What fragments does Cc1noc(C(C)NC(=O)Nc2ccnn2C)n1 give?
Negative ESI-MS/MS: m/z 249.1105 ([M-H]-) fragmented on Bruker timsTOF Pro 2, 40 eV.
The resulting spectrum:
large, >30% at m/z 96.0572, 81.0341.
medium, 5-30% at m/z 111.0202, 94.0413.
small, <5% at m/z 85.0412.
